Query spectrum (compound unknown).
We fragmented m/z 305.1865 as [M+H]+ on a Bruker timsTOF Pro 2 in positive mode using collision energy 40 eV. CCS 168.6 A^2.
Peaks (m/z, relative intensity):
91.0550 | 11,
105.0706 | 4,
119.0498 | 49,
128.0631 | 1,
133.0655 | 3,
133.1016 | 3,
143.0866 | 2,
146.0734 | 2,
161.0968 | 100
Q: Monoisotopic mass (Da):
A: 304.1787
Q: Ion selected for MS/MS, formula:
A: C17H25N2O3+
Q: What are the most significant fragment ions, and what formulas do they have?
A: 161.0968 C11H13O+; 133.1016 C10H13+; 119.0498 C8H7O+; 105.0706 C8H9+; 91.0550 C7H7+
Q: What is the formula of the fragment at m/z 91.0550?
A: C7H7+
Q: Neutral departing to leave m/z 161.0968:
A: C6H12N2O2
Q: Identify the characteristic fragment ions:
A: 91.0550 = benzyl/tropylium
Q: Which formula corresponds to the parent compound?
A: C17H24N2O3
Q: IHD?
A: 7
Q: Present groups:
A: amide; tertiary amine; benzene ring; morpholine
Q: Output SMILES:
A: C1CN(Cc2cccc3c2OC(C)(C)C3)C(C(N)=O)C(C)O1
